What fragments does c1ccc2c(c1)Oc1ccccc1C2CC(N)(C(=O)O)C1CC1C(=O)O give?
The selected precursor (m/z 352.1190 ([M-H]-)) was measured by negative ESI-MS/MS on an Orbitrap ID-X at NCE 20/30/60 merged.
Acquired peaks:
(59.0135 36.4) <C2H3O2->,(71.0135 13.2) <C3H3O2->,(93.0343 41.9) <C6H5O->,(114.0556 13.3) <C5H8NO2->,(119.0502 6.5) <C8H7O->,(181.0655 11.4) <C13H9O->,(193.0655 7.2) <C14H9O->,(195.0811 13.3) <C14H11O->,(236.1072 10.1) <C16H14NO->,(290.1175 27.5) <C19H16NO2->,
(308.1280 100.0) <C19H18NO3->,(352.1174 93.4) <C20H18NO5->
